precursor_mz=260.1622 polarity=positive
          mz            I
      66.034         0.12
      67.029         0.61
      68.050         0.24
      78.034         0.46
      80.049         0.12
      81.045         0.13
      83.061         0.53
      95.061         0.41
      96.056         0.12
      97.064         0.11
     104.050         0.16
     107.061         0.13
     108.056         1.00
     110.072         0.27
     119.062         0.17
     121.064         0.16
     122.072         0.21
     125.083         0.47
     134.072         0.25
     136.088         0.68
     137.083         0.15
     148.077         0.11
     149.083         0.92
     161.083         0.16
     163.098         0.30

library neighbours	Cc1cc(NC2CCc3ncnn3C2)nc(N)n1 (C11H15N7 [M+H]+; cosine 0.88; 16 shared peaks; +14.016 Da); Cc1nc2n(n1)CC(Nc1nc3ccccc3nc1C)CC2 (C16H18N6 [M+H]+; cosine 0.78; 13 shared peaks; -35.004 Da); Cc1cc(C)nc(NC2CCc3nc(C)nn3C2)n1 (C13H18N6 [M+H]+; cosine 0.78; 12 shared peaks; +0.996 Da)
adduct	[M+H]+
neutral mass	259.1545
formula	C12H17N7
fragments	149.083 C7H9N4+; 136.088 C7H10N3+; 108.056 C5H6N3+
smiles	C1Cc2nc(C)nn2CC1Nc1cc(C)nc(N)n1
instrument	Bruker timsTOF Pro 2
collision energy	60 eV
ccs	168.1
